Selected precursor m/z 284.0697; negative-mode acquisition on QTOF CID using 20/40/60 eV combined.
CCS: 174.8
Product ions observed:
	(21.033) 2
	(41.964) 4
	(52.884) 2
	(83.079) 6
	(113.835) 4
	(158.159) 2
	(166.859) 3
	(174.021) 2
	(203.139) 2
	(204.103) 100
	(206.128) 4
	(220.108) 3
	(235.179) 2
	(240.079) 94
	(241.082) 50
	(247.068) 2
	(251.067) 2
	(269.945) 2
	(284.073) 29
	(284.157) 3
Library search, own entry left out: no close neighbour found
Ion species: [M-H]-
Uncharged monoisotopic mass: 285.0768
Possible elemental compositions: C12H16FN3S2 (0.0 ppm), C13H16ClNO4 (+0.7 ppm), C8H17Cl2N5O2 (+3.7 ppm), C9H9F2N7O2 (-5.6 ppm); 33 CHNOPSFCl formulas within 10 ppm
Neutral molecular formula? C13H16ClNO4
Candidate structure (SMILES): CCOC(CC)C(=O)Nc1ccc(Cl)c(C(=O)O)c1
Any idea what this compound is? 2-chloro-5-(2-ethoxybutanamido)benzoic acid
